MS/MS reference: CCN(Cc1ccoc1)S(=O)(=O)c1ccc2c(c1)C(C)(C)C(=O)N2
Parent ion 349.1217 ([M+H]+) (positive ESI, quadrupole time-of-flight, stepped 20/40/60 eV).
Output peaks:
STRONG: m/z 81.034 [C5H5O+]
MEDIUM: m/z 132.081 [C9H10N+], 176.071, 224.038 [C10H10NO3S+], 349.123 [C17H21N2O4S+]
WEAK: m/z 117.057 [C8H7N+], 146.061 [C9H8NO+], 160.076 [C10H10NO+], 161.084 [C10H11NO+], 281.095 [C13H17N2O3S+]
CCS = 181.1
